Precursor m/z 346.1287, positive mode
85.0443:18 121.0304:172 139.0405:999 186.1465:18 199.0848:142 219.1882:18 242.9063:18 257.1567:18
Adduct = [M+H]+
Neutral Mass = 345.1212
Formula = C18H19NO6
Fragments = 199.0848 C9H13NO4+; 139.0405 C7H7O3+
Smiles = COc1ccc2c(c1)OCC(C(=O)NCc1cc(C(=O)O)c(C)o1)C2
Instrument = Bruker timsTOF Pro 2
Collision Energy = 40 eV
Ccs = 175.5
